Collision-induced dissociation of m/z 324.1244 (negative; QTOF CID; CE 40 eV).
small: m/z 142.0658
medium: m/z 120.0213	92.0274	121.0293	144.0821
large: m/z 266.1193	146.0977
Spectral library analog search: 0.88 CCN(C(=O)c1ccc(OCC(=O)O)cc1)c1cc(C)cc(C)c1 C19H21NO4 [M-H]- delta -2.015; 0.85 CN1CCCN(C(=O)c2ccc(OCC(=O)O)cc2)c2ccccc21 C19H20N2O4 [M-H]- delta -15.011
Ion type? [M-H]-
Which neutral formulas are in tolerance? C19H19NO4 (+0.8 ppm), C12H19N7O2S (-1.3 ppm), C9H21Cl2N9 (+6.1 ppm), C11H20FN3O7 (+9.7 ppm); 46 CHNOPSFCl formulas within 10 ppm
Which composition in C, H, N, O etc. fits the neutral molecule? C19H19NO4
Any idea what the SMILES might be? Cc1cccc2c1CCCN2C(=O)c1ccc(OCC(=O)O)cc1
